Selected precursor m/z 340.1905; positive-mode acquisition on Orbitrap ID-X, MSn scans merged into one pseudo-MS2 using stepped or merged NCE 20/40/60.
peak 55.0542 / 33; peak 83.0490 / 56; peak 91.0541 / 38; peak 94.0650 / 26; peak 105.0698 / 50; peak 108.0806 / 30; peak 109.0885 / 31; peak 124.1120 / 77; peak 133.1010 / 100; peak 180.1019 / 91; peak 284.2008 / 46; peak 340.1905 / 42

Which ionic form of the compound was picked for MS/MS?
[M+H]+
Identify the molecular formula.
C21H25NO3
Identify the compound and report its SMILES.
Cc1cc(C)c(-c2c(O)c3c(n(C)c2=O)CC(C)(C)CC3=O)c(C)c1
Chemical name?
4-hydroxy-1,7,7-trimethyl-3-(2,4,6-trimethylphenyl)-6,8-dihydroquinoline-2,5-dione
